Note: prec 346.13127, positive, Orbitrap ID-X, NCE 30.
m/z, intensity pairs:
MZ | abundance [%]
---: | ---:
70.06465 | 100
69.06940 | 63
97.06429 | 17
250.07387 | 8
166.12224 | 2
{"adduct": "[M+H]+", "formula": "C18H20ClN3O2", "name": "3-(3-CHLOROPHENYL)-5-(1-CYCLOPENTANECARBONYLPYRROLIDIN-2-YL)-1,2,4-OXADIAZOLE", "smiles": "C1(c2nc(-c3cccc(Cl)c3)no2)CCCN1C(=O)C1CCCC1"}
